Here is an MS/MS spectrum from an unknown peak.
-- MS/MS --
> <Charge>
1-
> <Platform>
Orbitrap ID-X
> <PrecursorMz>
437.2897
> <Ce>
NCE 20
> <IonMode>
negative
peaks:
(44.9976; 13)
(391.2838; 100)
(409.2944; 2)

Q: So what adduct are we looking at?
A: [M+HCOO]-
Q: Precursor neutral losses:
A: CH2O2 (formic acid from the adduct) to 391.2838
Q: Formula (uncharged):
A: C24H40O4
Q: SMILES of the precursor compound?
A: CC(CCC(=O)O)C1CCC2C3CC(O)C4CC(O)CCC4(C)C3CCC12C
Q: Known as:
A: Hyodeoxycholic acid
Q: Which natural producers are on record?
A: Mus musculus, Ginkgo biloba
